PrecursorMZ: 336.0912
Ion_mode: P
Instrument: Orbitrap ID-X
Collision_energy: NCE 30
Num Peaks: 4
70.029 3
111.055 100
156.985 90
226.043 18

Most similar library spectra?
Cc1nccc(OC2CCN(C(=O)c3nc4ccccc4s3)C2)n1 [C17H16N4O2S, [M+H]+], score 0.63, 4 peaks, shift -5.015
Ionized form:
[M+H]+
Formulas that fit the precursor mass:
C9H14F5N5OS (0.0 ppm), C16H15ClFN3O2 (+0.7 ppm), C19H14ClN3O (+4.1 ppm), C18H14N3O2P (+4.7 ppm); 37 CHNOPSFCl formulas within 5 ppm
MolecularFormula:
C16H15ClFN3O2
Which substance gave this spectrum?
4-{[1-(2-chloro-6-fluorobenzoyl)pyrrolidin-3-yl]oxy}-2-methylpyrimidine
What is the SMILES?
Cc1nccc(OC2CCN(C(=O)c3c(F)cccc3Cl)C2)n1
